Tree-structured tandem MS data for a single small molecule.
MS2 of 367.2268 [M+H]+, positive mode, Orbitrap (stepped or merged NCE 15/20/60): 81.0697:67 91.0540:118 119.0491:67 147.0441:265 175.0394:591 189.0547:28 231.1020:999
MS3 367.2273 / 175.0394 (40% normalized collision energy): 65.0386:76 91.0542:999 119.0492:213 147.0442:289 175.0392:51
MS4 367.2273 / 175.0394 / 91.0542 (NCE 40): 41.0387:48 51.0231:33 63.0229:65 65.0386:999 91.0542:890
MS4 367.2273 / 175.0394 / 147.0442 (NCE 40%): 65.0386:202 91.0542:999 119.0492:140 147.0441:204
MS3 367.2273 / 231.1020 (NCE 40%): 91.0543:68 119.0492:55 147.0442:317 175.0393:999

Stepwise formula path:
C24H31O3+, minus C14H24 gives C10H7O3+, minus CO gives C9H7O2+
C24H31O3+, minus C10H16 gives C14H15O3+
Q: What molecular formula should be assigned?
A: C24H30O3
Q: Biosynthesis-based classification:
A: Shikimates and Phenylpropanoids; Coumarins
Q: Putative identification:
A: O-geranylosthenol
Q: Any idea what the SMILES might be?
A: CC(C)=CCCC(C)=CCOc1ccc2ccc(=O)oc2c1CC=C(C)C
